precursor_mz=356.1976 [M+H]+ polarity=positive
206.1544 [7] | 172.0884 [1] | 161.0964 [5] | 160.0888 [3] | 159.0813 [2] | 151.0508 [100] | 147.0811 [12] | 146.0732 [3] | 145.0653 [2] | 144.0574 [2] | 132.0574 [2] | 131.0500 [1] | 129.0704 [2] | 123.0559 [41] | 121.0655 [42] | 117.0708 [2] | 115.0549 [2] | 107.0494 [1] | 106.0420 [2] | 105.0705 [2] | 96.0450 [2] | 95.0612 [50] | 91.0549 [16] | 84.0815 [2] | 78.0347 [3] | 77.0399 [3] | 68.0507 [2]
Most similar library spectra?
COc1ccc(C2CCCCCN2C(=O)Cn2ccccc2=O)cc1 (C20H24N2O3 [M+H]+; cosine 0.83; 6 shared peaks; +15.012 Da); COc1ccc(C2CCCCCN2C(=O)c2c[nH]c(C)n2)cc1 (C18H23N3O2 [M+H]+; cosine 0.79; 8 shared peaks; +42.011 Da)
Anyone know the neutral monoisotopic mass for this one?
355.1896
Composition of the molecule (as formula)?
C20H25N3O3
Which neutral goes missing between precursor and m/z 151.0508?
C13H19NO
Which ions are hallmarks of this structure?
91.0549 = benzyl/tropylium, 77.0399 = phenyl
2D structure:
COc1cccc(CC2CCN(C(=O)Nc3cccn(C)c3=O)CC2)c1
MS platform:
Bruker timsTOF Pro 2
CE:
60 eV
Collision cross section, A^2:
194.3
